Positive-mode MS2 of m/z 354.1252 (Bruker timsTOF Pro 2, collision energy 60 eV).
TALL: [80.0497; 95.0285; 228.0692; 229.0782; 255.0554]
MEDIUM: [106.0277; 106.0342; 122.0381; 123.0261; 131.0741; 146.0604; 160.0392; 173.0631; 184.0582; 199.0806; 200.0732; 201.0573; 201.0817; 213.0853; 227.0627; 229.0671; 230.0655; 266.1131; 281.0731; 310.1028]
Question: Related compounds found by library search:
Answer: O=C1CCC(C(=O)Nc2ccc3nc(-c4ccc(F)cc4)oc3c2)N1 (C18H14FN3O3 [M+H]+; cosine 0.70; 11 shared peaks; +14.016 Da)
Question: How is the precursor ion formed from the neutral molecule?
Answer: [M+H]+
Question: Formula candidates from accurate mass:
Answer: C21H20ClNO2 (-0.9 ppm), C19H16FN3O3 (+1.0 ppm), C16H23ClF3NS (-3.6 ppm), C13H25Cl2N5S (-8.1 ppm); 85 CHNOPSFCl formulas within 10 ppm
Question: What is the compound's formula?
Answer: C19H16FN3O3
Question: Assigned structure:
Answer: O=C1CC(C(=O)Nc2ccc3nc(-c4ccc(F)cc4)oc3c2)CCN1
